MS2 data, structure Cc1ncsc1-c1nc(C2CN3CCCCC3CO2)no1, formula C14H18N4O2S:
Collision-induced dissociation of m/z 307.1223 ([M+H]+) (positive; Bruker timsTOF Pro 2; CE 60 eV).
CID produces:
70.996:10 81.070:5[C6H9+] 82.066:26[C5H8N+] 98.006:14[C4H4NS+] 110.097:100[C7H12N+] 112.113:10[C7H14N+] 126.001:22 140.107:8[C8H14NO+]
Collision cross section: 177.4
